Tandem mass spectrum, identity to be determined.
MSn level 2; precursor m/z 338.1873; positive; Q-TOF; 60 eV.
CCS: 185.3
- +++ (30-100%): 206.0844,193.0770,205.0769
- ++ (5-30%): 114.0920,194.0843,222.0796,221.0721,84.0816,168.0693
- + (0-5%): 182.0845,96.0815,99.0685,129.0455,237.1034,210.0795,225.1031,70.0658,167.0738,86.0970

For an [M+H]+ ion, the uncharged species has mass 338.1873 - 1.0073 = 337.1800 Da.
A 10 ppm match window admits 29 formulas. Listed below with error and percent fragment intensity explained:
C20H23N3O2 +3.0 ppm, 100%
C12H24F5N3O2 +3.4 ppm, 70%
C12H27N5O4S +4.9 ppm, 92%
C13H20FN9O +7.5 ppm, 86%
Best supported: C20H23N3O2, mass error +3.0 ppm, RDBE 11.
Main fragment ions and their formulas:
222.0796 C14H10N2O+, loss of C6H14NO
221.0721 C14H9N2O+, loss of C6H15NO
206.0844 C14H10N2+, loss of C6H14NO2
205.0769 C14H9N2+, loss of C6H15NO2
194.0843 C13H10N2+, loss of C7H14NO2
193.0770 C13H9N2+, loss of C7H15NO2
168.0693 C11H8N2+, loss of C9H16NO2
114.0920 C6H12NO+, loss of C14H12N2O
84.0816 C5H10N+, loss of C15H14N2O2
Cleaved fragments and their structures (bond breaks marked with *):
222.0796 *c1nc2ccccc2n1-c1ccc(OC)cc1
221.0721 *c1nc2ccccc2n1-c1ccc(OC)cc1
206.0844 *Cc1nc2ccccc2n1-c1ccc(*)cc1
205.0769 *Cc1nc2ccccc2n1-c1ccc(*)cc1
Answer: C20H23N3O2, C1(C)CN(Cc2nc3ccccc3n2-c2ccc(OC)cc2)CCO1
